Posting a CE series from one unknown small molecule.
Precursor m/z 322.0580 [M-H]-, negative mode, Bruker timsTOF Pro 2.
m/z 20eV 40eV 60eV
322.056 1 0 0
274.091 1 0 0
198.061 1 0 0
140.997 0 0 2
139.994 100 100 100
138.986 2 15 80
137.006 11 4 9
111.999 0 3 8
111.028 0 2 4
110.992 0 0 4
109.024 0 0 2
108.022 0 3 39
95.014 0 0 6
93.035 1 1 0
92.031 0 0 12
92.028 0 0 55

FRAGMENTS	139.994 C6H4O2S-; 138.986 C6H3O2S-; 137.006 C7H5OS-; 92.028 C6H4O-
FORMULA	C15H17NO3S2
SMILES	CCc1ccc(CNC(=O)CS(=O)c2ccc(O)cc2)s1
